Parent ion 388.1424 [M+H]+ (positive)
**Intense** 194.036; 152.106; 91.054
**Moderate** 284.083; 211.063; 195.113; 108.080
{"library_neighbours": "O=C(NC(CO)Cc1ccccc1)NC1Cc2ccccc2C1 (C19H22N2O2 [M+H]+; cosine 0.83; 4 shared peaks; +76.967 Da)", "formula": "C20H22ClN3O3", "diagnostic_ions": "91.054 = benzyl/tropylium", "rdbe": "11", "smiles": "O=C(NC1CC(=O)N(c2ccc(Cl)cc2)C1)N(CCO)Cc1ccccc1", "instrument": "Orbitrap ID-X", "collision_energy": "NCE 30"}
